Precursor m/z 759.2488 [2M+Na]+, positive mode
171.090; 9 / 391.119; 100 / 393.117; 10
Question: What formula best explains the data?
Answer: C21H21ClN2O2
Question: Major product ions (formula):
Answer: 171.090 C9H12N2Na+
Question: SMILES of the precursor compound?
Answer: O=C(C1CC12CCOc1ccc(Cl)cc12)N(Cc1ccccn1)C1CC1
Question: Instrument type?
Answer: Bruker timsTOF Pro 2
Question: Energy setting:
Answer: 20/40/60 eV combined
Question: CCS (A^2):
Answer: 276.3
